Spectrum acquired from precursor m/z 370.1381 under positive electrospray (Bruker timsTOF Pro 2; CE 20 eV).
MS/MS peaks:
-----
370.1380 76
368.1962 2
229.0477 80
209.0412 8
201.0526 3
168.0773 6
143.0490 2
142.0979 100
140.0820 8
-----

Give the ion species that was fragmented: [M+H]+. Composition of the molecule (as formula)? C17H18F3N3O3. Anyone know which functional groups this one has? amide, urea, benzene ring, piperazine, trifluoromethyl. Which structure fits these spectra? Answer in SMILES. O=C(C1CC1c1ccc(OC(F)(F)F)cc1)N1CCN2C(=O)NCC2C1.
